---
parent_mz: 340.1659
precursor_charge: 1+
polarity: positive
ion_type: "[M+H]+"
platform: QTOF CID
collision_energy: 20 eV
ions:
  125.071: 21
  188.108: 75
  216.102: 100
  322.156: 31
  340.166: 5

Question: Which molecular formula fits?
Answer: C19H21N3O3
Question: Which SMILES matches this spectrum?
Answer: COc1ccnc(NC(=O)C(c2ccccc2)N2CCCCC2=O)c1
